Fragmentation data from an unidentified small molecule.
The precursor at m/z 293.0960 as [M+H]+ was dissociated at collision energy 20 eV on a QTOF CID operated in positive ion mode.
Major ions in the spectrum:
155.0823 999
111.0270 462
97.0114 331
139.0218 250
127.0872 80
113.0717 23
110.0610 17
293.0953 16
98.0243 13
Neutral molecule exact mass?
292.0882
Ion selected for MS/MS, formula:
C14H17N2O3S+
The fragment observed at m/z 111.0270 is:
C6H7S+
Neutral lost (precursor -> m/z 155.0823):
C7H6OS
Top-ranked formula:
C14H16N2O3S
Substructures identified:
amide, imide, thiophene
In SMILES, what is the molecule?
O=C1CC(N(C(=O)CCc2ccsc2)C2CC2)C(=O)N1
